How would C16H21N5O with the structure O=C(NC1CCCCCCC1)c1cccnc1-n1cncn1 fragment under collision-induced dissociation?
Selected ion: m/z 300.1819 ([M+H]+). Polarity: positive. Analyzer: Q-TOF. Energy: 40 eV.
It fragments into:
mz_array = np.array([69.0703,91.0295,93.0453,118.0405,120.0564,121.0403,145.0517,146.0356,163.0620,173.0466,190.0727,300.1818])
intensity_array = np.array([91,23,33,208,38,73,37,999,322,921,53,50])
ann = ["C5H9+","C5H3N2+","C5H5N2+","","","C6H5N2O+","C7H5N4+","","","C8H5N4O+","C8H8N5O+","C16H22N5O+"]
CCS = 179.1
